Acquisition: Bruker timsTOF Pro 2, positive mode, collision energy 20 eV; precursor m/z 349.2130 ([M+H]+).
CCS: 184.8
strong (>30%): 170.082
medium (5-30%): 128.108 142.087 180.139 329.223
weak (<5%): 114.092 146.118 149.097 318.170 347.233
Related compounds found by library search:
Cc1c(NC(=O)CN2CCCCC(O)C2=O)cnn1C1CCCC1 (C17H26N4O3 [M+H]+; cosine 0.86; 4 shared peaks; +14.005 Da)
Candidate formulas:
C19H28N2O4 (+2.3 ppm), C14H28F4N2O3 (+6.1 ppm), C16H29F5O2 (-8.8 ppm), C17H27F3N2O2 (+9.4 ppm), C15H30FN4O2P (-9.5 ppm); 30 CHNOPSFCl formulas within 10 ppm
MolecularFormula:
C19H28N2O4
For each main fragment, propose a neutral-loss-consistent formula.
180.139 C11H18NO+; 170.082 C8H12NO3+; 142.087 C7H12NO2+
Output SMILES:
C1CCN(CC(=O)N(C)Cc2cccc(OC(C)C)c2)C(=O)C(O)C1
